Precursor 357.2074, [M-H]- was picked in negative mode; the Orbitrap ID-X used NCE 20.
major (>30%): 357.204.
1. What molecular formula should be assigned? C22H30O4
2. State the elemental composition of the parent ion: C22H29O4-
